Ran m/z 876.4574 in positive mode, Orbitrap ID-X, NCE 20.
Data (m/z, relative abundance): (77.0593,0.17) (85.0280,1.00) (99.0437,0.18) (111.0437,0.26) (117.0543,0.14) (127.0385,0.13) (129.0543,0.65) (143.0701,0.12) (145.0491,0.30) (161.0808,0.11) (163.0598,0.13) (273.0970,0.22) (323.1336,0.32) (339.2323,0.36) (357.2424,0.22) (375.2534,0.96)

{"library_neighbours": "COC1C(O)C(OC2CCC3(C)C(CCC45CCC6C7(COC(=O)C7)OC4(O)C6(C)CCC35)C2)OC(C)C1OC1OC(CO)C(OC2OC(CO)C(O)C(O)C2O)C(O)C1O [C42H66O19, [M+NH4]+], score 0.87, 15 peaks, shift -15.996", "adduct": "[M+NH4]+", "neutral_mass": "858.4249", "formula": "C42H66O18", "fragments": "375.2534 C23H35O4+, 129.0543 C6H9O3+, 85.0280 C4H5O2+", "class": "Steroids and steroid derivatives / Steroid lactones", "groups": "lactone; alcohol; methoxy; glycoside; steroid-type tetracycle", "smiles": "COC1C(O)C(OC2CCC3(C)C(CCC4C3CCC3(C)C(C5=CC(=O)OC5)CCC43O)C2)OC(C)C1OC1OC(COC2OC(CO)C(O)C(O)C2O)C(O)C(O)C1O", "name": "Thevetin B"}
